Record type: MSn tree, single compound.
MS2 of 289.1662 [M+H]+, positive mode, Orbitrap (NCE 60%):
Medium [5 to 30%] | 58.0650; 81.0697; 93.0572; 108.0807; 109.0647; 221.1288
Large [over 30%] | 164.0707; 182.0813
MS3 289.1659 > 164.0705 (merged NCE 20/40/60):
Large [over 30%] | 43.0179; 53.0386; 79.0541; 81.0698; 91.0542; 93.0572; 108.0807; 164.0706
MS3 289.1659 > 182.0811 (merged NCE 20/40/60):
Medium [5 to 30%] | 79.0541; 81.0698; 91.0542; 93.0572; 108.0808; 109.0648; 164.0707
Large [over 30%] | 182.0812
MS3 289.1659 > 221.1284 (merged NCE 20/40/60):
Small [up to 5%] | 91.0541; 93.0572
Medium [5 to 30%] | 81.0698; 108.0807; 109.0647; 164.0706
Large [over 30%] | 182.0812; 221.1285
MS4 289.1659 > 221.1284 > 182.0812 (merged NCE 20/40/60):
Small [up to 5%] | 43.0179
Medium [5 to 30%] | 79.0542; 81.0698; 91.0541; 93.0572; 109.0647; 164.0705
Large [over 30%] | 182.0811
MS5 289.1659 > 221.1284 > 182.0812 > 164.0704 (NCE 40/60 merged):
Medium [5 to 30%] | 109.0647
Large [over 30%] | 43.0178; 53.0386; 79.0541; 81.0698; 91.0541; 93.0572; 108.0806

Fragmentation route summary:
C15H21N4O2+ -(C6H11N3)-> C9H10NO2+
C15H21N4O2+ -(C3H4N2)-> C12H17N2O2+
1. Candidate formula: C15H20N4O2
2. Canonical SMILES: CCc1[nH]c(=O)c(C(=O)N(C)CCn2cccn2)cc1C
